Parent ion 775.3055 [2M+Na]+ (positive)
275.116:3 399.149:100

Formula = C23H21FN2O2
Groups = amide; benzene ring; pyridine; aryl fluoride
Smiles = O=C(C1Cc2cc(F)ccc2O1)N(Cc1ccccn1)Cc1ccccc1C
Name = 5-fluoro-N-[(2-methylphenyl)methyl]-N-[(pyridin-2-yl)methyl]-2,3-dihydro-1-benzofuran-2-carboxamide
Instrument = Bruker timsTOF Pro 2
Collision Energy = 40 eV
Ccs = 269.9
